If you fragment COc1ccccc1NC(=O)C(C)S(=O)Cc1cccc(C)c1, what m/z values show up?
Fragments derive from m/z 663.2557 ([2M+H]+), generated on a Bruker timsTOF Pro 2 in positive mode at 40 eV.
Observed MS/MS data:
peak_mz | RA
105.071 | 509
124.078 | 166
136.078 | 99
178.087 | 125
228.139 | 999
238.122 | 68
260.105 | 101
332.131 | 314
